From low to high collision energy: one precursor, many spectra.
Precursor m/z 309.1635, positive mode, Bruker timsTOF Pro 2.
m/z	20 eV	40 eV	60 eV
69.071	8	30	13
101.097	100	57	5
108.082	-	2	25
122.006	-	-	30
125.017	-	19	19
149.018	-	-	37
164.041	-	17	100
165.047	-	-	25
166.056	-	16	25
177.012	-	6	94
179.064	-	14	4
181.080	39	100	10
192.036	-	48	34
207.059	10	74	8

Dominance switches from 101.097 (C6H13O+) to 164.041 (C8H8N2S+) across the collision energy range.
Q: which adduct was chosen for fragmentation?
[M+H]+
Write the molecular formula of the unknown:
C16H24N2O2S
Candidate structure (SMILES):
CC(C)(C)c1cc(NC(=O)C(OC)C(C)CC)c(C#N)s1
